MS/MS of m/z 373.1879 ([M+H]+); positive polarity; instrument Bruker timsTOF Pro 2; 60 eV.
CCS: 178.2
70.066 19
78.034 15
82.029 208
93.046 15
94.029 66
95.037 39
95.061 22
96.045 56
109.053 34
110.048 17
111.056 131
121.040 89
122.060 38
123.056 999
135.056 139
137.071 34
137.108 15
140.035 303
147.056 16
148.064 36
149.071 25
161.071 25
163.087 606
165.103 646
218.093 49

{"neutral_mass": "372.1798", "candidate_formulas": "C19H24N4O4 (+2.3 ppm), C11H29ClN8O2S (-4.4 ppm), C14H30FN2O6P (-5.2 ppm); 70 CHNOPSFCl formulas within 10 ppm", "formula": "C19H24N4O4", "precursor_ion": "C19H25N4O4+", "fragments": "165.103 C9H13N2O+; 163.087 C9H11N2O+; 140.035 C6H6NO3+; 135.056 C7H7N2O+; 123.056 C6H7N2O+; 121.040 C6H5N2O+; 111.056 C5H7N2O+; 82.029 C4H4NO+", "smiles": "C1CCN(c2ncccc2OC2CCN(C(=O)c3cc(COC)on3)C2)C1"}
